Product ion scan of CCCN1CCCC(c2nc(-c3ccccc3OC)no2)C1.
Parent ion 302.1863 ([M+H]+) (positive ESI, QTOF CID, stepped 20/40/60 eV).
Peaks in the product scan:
Product m/z	Relative %	label
84.0811	15	C5H10N+
86.0967	6	C5H12N+
98.0966	5	C6H12N+
112.0760	3
112.1125	5	C7H14N+
126.1283	32	C8H16N+
154.1233	51
302.1870	100	C17H24N3O2+
Ion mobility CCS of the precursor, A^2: 181.4
